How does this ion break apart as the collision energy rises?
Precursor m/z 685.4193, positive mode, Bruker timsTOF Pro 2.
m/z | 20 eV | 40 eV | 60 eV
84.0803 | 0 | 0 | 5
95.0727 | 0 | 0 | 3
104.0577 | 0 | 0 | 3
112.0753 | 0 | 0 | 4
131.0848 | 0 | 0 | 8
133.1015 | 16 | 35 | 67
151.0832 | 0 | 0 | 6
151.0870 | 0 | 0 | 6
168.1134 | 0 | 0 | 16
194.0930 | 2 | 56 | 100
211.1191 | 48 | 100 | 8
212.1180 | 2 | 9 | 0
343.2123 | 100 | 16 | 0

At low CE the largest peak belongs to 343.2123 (C19H27N4O2+); by high CE, 194.0930 (C9H12N3O2+) is largest.
- What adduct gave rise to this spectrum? [2M+H]+
- Product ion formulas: 343.2123 C19H27N4O2+; 211.1191 C9H15N4O2+; 194.0930 C9H12N3O2+; 168.1134 C8H14N3O+; 133.1015 C10H13+
- Molecular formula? C19H26N4O2
- Elucidated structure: Cc1cc(C)cc(C(C)NC(=O)N2CCC(c3nc(C)no3)CC2)c1
